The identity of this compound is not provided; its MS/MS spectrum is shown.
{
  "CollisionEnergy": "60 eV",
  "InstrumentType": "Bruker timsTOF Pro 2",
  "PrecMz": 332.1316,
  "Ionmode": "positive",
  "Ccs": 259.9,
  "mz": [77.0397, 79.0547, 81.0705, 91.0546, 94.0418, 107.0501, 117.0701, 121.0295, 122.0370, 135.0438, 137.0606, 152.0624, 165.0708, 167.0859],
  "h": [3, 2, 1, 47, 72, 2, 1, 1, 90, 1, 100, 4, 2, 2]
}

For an [M+H]+ ion, the uncharged species has mass 332.1316 - 1.0073 = 331.1243 Da.
Accurate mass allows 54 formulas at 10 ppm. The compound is C18H21NO3S (+0.3 ppm, 9 rings plus double bonds).
Breaking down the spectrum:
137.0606 C8H9O2+, loss of C10H13NOS
122.0370 C7H6O2+, loss of C11H16NOS
94.0418 C6H6O+, loss of C12H16NO2S
91.0546 C7H7+, loss of C11H15NO3S; benzyl/tropylium
77.0397 C6H5+, loss of C12H17NO3S; phenyl
Fragment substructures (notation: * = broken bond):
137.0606 *Cc1ccc(O)c(OC)c1
122.0370 *c1ccc(O)c(OC)c1
94.0418 *c1ccc(O)c(*)c1
91.0546 *Cc1ccccc1
With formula C18H21NO3S, the structure that explains the spectrum is COc1cc(CNC(=O)C(C)SCc2ccccc2)ccc1O.
